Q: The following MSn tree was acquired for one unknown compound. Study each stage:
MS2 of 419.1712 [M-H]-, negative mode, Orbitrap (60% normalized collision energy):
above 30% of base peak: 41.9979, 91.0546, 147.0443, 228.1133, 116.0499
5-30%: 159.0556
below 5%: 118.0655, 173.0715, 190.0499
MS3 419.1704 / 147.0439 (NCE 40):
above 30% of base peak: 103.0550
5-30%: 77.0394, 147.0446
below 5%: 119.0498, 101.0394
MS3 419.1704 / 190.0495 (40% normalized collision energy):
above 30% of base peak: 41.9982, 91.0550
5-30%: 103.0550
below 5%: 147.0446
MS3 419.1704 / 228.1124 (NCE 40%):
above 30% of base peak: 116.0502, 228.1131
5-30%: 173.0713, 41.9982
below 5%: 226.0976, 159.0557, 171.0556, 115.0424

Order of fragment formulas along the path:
C23H23N4O4-, minus C16H18NO3 gives C7H5N3O-
C23H23N4O4-, minus C10H9NO3 gives C13H14N3O-
FORMULA	C23H24N4O4
SMILES	O=C(O)C(Cc1ccccc1)NC(=O)N1CCN(C(=O)c2cc3ccccc3[nH]2)CC1
